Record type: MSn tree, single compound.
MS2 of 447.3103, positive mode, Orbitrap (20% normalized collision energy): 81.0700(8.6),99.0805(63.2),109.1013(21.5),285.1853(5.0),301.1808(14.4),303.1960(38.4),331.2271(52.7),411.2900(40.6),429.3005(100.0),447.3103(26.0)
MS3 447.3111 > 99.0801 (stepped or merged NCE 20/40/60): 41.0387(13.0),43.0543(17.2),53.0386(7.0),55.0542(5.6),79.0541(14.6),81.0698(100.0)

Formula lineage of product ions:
C27H43O5+ -(C21H32O4)-> C6H11O+
Q: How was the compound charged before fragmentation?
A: [M+H-H2O]+
Q: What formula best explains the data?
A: C27H44O6
Q: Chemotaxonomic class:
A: Lipids and lipid-like molecules > Steroids and steroid derivatives > Bile acids, alcohols and derivatives
Q: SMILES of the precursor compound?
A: OC1CC2(C)C(CC1O)C(=O)C=C1C2CCC2(C)C(C(C)C(O)CCC(C)(C)O)CCC12O
Q: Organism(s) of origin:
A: Polypodium vulgare, Polypodium virginianum, Rhaponticum carthamoides, Spinacia oleracea, among others
